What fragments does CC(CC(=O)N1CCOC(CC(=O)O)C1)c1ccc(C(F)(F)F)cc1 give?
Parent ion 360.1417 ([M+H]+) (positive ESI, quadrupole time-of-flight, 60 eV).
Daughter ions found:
(82.067, 3) C5H8N+ / (85.030, 2) C4H5O2+ / (86.061, 18) C4H8NO+ / (100.077, 4) C5H10NO+ / (109.046, 6) / (110.061, 3) / (127.037, 3) / (128.071, 3) C6H10NO2+ / (133.046, 100) / (153.052, 69) / (159.043, 43) / (173.058, 29) C9H8F3+
CCS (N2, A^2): 179.9
